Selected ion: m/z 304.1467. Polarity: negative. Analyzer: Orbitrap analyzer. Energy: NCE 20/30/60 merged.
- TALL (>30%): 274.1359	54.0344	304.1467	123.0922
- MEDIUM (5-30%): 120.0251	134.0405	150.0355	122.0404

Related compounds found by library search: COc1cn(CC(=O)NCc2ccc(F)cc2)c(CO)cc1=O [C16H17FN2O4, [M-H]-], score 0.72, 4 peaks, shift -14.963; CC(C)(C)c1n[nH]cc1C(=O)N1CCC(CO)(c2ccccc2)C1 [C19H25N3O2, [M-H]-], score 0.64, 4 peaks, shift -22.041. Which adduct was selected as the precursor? [M-H]-. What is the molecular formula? C16H20FN3O2. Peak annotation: 274.1359 C15H17FN3O-; 134.0405 C8H5FN-; 123.0922 C7H11N2-; 122.0404 C7H5FN-; 120.0251 C7H3FN-. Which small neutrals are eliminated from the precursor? CH2O (formaldehyde) to 274.1359. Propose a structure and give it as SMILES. CC(C)c1cc(C(=O)NC(CO)c2ccc(F)cc2)n(C)n1.
